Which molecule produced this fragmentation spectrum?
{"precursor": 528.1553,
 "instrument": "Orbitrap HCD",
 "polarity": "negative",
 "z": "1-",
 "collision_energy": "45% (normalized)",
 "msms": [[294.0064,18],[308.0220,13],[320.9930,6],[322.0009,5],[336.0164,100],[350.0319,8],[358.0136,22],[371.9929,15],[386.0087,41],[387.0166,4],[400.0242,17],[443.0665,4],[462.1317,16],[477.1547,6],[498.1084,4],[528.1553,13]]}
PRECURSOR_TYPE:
[M-H]-
Report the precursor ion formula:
C26H28Cl2N5O3-
Annotate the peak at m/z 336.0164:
C17H7ClN3O3-
Best-fit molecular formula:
C26H29Cl2N5O3
What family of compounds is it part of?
Organoheterocyclic compounds > Quinolines and derivatives > Aminoquinolines and derivatives
Functional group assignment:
methoxy; tertiary amine; aniline nitrogen; nitrile; benzene ring; pyridine; piperazine
Any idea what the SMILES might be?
Clc1cc(Cl)c(Nc2c(C#N)cnc3cc(OCCCN4CCN(C)CC4)c(OC)cc23)cc1OC
Library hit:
Bosutinib
